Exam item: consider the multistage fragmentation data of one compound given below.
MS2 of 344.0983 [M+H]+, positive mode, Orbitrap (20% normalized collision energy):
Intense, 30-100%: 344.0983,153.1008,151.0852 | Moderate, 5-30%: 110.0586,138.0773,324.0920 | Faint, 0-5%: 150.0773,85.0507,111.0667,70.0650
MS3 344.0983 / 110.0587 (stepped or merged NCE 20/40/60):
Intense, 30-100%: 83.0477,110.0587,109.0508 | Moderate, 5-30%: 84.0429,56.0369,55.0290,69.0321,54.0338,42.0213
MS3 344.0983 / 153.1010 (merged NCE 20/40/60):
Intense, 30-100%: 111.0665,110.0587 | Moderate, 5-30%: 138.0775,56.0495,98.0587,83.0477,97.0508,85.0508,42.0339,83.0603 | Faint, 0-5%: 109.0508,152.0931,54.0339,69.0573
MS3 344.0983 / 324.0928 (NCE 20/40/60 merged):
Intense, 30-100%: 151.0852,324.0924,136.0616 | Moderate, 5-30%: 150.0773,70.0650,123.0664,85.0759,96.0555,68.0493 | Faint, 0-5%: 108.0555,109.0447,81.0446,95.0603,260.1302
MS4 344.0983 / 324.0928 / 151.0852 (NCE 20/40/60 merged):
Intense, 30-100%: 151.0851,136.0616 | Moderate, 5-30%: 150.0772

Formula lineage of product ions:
C13H16F2N5O2S+, minus C9H10F2NO2S gives C4H6N4+
C13H16F2N5O2S+, minus C7H5F2O2S gives C6H11N5+
C13H16F2N5O2S+, minus FH gives C13H15FN5O2S+, minus C7H6FO2S gives C6H9N5+
{"formula": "C13H15F2N5O2S", "smiles": "c1ccc(S(=O)(=O)N2CCN(c3ncn[nH]3)CC2)cc1C(F)F"}
